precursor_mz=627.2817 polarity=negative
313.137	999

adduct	[2M-H]-
formula	C15H20F2N2O3
precursor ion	C30H39F4N4O6-
instrument	Bruker timsTOF Pro 2
collision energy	20 eV
ccs	237.1
